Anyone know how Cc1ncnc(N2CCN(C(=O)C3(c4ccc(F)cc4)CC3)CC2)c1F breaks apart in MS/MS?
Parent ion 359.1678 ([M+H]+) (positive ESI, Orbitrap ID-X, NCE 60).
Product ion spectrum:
strong (>30%): 135.060
medium (5-30%): 56.049 70.065 109.045 115.054 127.067 133.045 146.053 154.077 161.076 232.113
weak (<5%): 128.062
